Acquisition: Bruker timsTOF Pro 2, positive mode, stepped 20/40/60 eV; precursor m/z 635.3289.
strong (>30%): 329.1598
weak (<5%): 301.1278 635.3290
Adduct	[2M+Na]+
Formula	C15H22N4O3
Smiles	NC(=O)CC1(NC(=O)c2cnn3c2OCCC3)CCCCC1
